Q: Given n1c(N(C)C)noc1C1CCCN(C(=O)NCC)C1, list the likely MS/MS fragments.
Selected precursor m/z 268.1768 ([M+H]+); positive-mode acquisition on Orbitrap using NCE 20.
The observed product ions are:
112.0503 -> 11
183.1129 -> 49
197.1397 -> 39
223.1192 -> 100
268.1772 -> 38
